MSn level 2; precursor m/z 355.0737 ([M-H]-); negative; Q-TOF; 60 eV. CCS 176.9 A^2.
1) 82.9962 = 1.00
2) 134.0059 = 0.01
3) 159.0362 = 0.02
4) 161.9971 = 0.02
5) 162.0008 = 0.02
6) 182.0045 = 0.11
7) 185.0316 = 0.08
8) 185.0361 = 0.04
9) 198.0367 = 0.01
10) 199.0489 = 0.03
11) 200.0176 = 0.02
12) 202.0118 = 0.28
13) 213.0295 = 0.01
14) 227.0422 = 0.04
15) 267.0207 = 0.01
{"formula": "C16H15F3N2O2S", "groups": "amide, aniline nitrogen, benzene ring, morpholine, thiophene, trifluoromethyl", "smiles": "O=C(Nc1cc(C(F)(F)F)ccc1N1CCOCC1)c1cccs1"}
